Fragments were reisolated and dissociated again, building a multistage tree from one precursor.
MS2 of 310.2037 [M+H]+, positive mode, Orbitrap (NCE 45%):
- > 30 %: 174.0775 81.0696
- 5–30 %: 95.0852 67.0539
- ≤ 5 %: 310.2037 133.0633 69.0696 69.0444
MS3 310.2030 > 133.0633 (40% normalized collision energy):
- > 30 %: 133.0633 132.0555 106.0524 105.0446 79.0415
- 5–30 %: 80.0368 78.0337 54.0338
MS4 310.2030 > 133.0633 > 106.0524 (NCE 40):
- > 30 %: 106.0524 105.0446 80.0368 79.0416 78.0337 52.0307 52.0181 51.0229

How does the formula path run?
C18H24N5+ -(C11H17N2)-> C7H7N3+ -(CHN)-> C6H6N2+
Q: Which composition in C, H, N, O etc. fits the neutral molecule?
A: C18H23N5
Q: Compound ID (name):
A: N-(decahydronaphthalen-2-yl)-4-(pyrazin-2-yl)pyrimidin-2-amine
Q: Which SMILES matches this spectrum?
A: c1cnc(-c2ccnc(NC3CCC4CCCCC4C3)n2)cn1
